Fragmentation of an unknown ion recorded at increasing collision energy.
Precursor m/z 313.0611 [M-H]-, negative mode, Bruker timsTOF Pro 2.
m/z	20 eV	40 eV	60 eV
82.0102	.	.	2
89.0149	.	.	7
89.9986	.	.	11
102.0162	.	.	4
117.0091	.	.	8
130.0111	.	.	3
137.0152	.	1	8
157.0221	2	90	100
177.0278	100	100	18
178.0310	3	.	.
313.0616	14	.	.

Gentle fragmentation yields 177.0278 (C6H4F3N2O-) as the main ion, while stronger fragmentation makes 157.0221 (C6H3F2N2O-) the main ion.
- Assign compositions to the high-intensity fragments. 177.0278 C6H4F3N2O-, 157.0221 C6H3F2N2O-, 89.9986 C5NO-
- What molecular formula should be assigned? C14H10F4N2O2
- Structure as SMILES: O=C(Cc1ccc(F)cc1)Nc1cc(C(F)(F)F)c[nH]c1=O
